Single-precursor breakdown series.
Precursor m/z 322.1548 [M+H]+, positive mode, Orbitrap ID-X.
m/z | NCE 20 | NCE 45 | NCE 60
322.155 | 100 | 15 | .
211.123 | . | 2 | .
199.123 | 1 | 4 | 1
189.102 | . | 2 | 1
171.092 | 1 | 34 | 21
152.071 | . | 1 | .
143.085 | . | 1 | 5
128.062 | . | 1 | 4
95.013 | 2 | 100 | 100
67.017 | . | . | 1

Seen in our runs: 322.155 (C19H20N3O2+) tops the low-energy scan, 95.013 (C5H3O2+) tops the high-energy scan.
1. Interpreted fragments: 171.092 C11H11N2+, 95.013 C5H3O2+
2. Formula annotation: C19H19N3O2
3. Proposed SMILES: Cc1cccc(-c2cc3n(n2)CCCN(C(=O)c2ccoc2)C3)c1
